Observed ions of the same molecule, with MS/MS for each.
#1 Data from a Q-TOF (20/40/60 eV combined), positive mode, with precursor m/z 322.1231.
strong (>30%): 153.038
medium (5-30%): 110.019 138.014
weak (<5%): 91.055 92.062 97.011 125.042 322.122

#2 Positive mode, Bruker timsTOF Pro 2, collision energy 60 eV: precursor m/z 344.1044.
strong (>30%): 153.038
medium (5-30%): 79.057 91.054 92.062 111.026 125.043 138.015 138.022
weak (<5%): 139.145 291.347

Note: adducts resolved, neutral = 321.1158 from 322.1231 as [M+H]+; 321.1152 from 344.1044 as [M+Na]+.
Predicted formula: C15H19N3O3S
For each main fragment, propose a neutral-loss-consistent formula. from the [M+Na]+ precursor, 153.038 C8H9OS+, 125.043 C7H9S+, 111.026 C6H7S+
Top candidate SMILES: CCc1sc(C(=O)NC2(c3ncon3)CCOCC2)cc1C
